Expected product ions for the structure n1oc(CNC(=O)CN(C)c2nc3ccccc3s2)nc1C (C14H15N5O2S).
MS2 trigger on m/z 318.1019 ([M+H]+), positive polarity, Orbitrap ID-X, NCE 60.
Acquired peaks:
- Major [over 30%]: 177.048 [C9H9N2S+], 136.021 [C7H6NS+]
- Moderate [5 to 30%]: 150.037
- Minor [up to 5%]: 109.010
